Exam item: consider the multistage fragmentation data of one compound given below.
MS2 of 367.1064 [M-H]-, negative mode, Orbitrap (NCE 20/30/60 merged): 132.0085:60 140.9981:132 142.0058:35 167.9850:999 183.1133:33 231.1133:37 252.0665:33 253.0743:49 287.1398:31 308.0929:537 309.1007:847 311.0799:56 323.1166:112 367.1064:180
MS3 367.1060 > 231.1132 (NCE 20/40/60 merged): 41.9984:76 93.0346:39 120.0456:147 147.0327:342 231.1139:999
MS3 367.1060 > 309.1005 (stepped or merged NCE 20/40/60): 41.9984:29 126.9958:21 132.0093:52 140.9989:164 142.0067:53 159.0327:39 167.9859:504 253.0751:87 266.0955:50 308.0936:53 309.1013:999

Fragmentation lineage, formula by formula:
C17H20ClN2O5- -(C4H5ClO3)-> C13H15N2O2-
C17H20ClN2O5- -(C2H2O2)-> C15H18ClN2O3-
1. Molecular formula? C17H21ClN2O5
2. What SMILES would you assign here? CCC(=O)N1CCCCC1C(=O)Nc1ccc(OCC(=O)O)c(Cl)c1
